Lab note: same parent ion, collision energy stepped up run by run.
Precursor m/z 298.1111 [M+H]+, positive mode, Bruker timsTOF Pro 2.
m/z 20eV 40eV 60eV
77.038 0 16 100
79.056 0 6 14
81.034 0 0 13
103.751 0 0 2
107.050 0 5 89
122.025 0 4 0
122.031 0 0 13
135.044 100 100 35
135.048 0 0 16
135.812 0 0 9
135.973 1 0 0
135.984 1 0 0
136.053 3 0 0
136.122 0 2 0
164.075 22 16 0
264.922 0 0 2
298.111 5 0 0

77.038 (C6H5+) becomes the base peak at high energy, while 135.044 (C8H7O2+) holds that role at low energy.
1. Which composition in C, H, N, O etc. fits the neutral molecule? C14H19NO4S
2. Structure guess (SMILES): c1c(C)ccc(O)c1C(=O)N1CCC(C)S(=O)(=O)CC1
